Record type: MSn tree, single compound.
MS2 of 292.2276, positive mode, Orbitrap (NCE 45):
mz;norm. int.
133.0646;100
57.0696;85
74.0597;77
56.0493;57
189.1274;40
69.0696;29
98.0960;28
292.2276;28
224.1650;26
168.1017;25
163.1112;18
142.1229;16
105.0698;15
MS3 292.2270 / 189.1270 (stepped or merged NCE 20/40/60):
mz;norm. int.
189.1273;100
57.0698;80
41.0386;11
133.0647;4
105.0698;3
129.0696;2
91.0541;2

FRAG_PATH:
C18H30NO2+, minus C5H13NO gives C13H17O+
1. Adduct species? [M+H]+
2. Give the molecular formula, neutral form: C18H29NO2
3. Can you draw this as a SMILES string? CC(C)(C)c1ccc(OCC(O)CNC2CCCC2)cc1
